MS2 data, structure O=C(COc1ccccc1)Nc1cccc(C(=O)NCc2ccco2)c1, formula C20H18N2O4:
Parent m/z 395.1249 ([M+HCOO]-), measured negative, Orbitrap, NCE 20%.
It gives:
44.9977 2
256.0608 6
291.1132 18
349.1186 100
